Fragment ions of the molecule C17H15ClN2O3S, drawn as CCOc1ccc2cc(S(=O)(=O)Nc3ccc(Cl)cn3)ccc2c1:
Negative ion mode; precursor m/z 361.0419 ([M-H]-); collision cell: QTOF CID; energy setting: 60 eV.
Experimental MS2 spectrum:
89.014 21 / 124.992 8 / 127.007 41 / 142.042 79 / 158.037 24 / 168.045 16 / 177.059 34 / 181.052 10 / 203.061 10 / 204.070 100 / 205.054 100 / 231.057 50 / 232.064 86 / 267.034 25
Collision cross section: 180.2
